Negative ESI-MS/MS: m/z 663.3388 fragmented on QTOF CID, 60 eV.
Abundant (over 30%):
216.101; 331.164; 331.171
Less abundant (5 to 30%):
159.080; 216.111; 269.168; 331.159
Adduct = [2M-H]-
Neutral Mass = 332.1736
Precursor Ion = C36H47N4O8-
Fragments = 331.164 C18H23N2O4-; 269.168 C17H21N2O-; 216.111 C9H16N2O4-; 216.101 C13H14NO2-; 159.080 C11H11O-
Formula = C18H24N2O4
Rdbe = 8
Groups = carboxylic acid, amide, alcohol, tertiary amine, benzene ring, pyrrolidine
Smiles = Cc1ccccc1C1CC1C(=O)N1CC(O)C(N(C)CC(=O)O)C1
